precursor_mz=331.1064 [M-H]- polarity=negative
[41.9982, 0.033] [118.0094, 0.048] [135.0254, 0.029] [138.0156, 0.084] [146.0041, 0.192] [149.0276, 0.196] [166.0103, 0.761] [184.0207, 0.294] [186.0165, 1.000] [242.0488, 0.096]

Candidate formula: C15H16F4N2O2. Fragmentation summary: 166.0103 C8H2F2NO-; 41.9982 CNO-. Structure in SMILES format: NC(=O)C1(CNC(=O)C(F)(F)c2c(F)cccc2F)CCCC1. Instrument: Orbitrap ID-X. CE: 60% (normalized).
